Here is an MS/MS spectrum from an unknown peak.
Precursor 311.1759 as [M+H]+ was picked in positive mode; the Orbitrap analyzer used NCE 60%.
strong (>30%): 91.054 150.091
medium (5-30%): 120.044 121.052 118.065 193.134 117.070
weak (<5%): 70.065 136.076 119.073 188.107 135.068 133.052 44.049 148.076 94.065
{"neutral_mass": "310.1681", "precursor_ion": "C19H23N2O2+", "formula": "C19H22N2O2", "rdbe": "10", "smiles": "COc1ccccc1N1CCN(C(=O)Cc2ccccc2)CC1", "name": "PTGR2-IN-1"}
